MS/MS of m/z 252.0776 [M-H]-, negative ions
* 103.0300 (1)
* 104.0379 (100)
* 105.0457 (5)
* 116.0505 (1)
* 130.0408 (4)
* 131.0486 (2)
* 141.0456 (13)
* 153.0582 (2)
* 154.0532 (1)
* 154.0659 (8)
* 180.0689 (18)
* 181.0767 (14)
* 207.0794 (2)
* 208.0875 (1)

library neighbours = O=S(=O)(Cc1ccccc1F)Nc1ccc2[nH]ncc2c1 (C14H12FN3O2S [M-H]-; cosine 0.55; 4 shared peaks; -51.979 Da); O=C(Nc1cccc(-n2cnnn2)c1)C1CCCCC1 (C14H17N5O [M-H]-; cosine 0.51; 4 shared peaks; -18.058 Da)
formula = C14H11N3O2
precursor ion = C14H10N3O2-
rdbe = 11
smiles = O=C(O)c1c[nH]cc1-c1cnn(-c2ccccc2)c1
instrument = Orbitrap ID-X
collision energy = 60% (normalized)
